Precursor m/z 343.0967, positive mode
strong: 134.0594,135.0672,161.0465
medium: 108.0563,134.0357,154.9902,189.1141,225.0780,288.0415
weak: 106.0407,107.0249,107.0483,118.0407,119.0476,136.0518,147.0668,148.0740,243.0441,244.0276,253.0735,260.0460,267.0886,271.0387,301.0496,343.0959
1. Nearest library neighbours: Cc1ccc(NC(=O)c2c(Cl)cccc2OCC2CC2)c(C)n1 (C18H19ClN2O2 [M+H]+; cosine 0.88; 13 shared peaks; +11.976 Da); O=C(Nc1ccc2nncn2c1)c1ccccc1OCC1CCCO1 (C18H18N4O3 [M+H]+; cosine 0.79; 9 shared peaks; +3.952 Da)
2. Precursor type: [M+H]+
3. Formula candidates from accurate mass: C17H15ClN4O2 (+3.1 ppm), C11H17ClF2N4O4 (-3.6 ppm), C12H12F6N4O (-6.2 ppm), C16H19ClO6 (+7.0 ppm); 100 CHNOPSFCl formulas within 10 ppm
4. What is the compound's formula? C17H15ClN4O2
5. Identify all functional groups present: amide; benzene ring; pyridine; aryl chloride
6. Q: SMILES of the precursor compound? C(=O)(Nc1ccc2nncn2c1)c1c(Cl)cccc1OCC1CC1
7. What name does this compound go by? 2-chloro-6-(cyclopropylmethoxy)-N-{[1,2,4]triazolo[4,3-a]pyridin-6-yl}benzamide
8. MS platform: Bruker timsTOF Pro 2
9. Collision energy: 40 eV
10. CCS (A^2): 184.6
